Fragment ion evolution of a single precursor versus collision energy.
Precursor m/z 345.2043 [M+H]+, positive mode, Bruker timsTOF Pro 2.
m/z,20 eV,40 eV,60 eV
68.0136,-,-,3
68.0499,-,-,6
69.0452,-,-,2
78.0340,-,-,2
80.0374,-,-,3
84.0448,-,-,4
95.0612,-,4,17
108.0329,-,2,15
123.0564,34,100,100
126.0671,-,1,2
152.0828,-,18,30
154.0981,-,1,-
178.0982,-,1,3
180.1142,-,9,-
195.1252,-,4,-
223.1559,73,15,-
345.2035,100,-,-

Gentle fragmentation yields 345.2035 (C17H25N6O2+) as the main ion, while stronger fragmentation makes 123.0564 (C6H7N2O+) the main ion.
formula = C17H24N6O2
smiles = n1c(OCC)cc(C)nc1N1CCN(C(=O)c2cn[nH]c2CC)CC1
name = 4-ethoxy-2-[4-(5-ethyl-1H-pyrazole-4-carbonyl)piperazin-1-yl]-6-methylpyrimidine
